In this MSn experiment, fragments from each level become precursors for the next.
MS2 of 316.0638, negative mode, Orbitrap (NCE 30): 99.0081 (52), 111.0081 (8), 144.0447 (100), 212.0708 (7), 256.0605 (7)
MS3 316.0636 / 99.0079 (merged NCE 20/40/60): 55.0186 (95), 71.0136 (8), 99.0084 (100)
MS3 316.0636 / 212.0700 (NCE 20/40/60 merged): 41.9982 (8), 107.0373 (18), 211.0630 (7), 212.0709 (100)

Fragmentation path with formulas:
C16H14NO4S-, minus C12H11NOS gives C4H3O3-
C16H14NO4S-, minus C3H4O2S gives C13H10NO2-
1. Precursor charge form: [M-H]-
2. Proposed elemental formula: C16H15NO4S
3. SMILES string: O=C(O)CC1CC(C(=O)c2ccccc2)=C2SCCN2C1=O
